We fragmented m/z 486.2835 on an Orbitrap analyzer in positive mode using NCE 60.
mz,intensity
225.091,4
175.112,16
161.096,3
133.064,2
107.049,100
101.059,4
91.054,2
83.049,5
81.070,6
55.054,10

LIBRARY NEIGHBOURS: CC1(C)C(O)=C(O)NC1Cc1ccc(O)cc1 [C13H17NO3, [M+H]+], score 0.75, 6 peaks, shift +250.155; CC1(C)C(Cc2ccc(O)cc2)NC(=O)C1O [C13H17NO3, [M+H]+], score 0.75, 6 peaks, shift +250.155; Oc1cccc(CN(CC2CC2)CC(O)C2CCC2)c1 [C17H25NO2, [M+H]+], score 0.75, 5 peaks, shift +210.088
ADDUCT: [M+NH4]+
CANDIDATE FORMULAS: C20H39F2N4O2PS (-0.6 ppm), C28H36O6 (-3.2 ppm), C15H35F3N6O7 (-4.8 ppm); 70 CHNOPSFCl formulas within 5 ppm
FORMULA: C28H36O6
PRECURSOR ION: C28H40NO6+
CLASS: Benzenoids > Benzene and substituted derivatives > Diphenylmethanes
NAME: clinofibrate
SMILES: CCC(C)(Oc1ccc(C2(c3ccc(OC(C)(CC)C(=O)O)cc3)CCCCC2)cc1)C(=O)O
